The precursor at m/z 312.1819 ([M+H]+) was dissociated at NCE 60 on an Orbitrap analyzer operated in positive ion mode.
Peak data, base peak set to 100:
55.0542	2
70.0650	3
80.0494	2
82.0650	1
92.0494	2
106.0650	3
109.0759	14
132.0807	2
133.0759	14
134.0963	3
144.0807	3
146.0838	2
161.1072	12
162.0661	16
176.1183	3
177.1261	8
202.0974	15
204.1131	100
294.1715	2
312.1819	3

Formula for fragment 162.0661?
C8H8N3O+
Lost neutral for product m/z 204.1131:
C6H8N2
Telltale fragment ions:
70.0650 = pyrrolinium (proline/pyrrolidine immonium)
Q: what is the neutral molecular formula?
C17H21N5O
Structural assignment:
CCc1cc(C(=O)NCc2ccnc(N3CCCC3)c2)ncn1
